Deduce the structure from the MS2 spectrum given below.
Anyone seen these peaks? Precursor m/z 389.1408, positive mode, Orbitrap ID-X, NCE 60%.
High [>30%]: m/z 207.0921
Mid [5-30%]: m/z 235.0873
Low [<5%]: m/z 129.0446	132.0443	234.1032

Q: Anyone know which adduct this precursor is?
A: [M+H]+
Q: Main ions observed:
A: 207.0921 C14H11N2+; 132.0443 C8H6NO+
Q: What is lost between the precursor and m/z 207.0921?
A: C8H7FN2O2
Q: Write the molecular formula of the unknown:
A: C22H17FN4O2
Q: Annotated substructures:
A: lactam, urea, benzene ring, aryl fluoride
Q: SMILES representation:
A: O=C(Nc1ccccc1F)NC1N=C(c2ccccc2)c2ccccc2NC1=O
